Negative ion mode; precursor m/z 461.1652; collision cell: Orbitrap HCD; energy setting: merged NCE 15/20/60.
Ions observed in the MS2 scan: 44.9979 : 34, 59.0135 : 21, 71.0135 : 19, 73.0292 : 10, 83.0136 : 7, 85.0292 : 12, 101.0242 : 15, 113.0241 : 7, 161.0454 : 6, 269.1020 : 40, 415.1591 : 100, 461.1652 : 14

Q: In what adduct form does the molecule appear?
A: [M+HCOO]-
Q: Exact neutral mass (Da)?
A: 416.1682
Q: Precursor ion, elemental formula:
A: C20H29O12-
Q: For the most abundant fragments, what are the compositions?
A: 415.1591 C19H27O10-; 269.1020 C13H17O6-; 71.0135 C3H3O2-; 59.0135 C2H3O2-; 44.9979 CHO2-
Q: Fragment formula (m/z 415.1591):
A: C19H27O10-
Q: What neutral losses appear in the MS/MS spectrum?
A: CH2O2 (formic acid from the adduct) to 415.1591
Q: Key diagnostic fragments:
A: 113.0241 = hexuronic-acid or hexose ring fragment, 59.0135 = acetate or sugar cross-ring ion
Q: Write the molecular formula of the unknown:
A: C19H28O10
Q: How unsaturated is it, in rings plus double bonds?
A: 6
Q: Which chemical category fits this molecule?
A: Organooxygen compounds / Carbohydrates and carbohydrate conjugates
Q: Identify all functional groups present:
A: alcohol, glycoside, benzene ring
Q: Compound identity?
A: hydrangeifolin I
Q: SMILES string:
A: CC1OC(OCC2OC(OCc3ccccc3)C(O)C(O)C2O)C(O)C(O)C1O
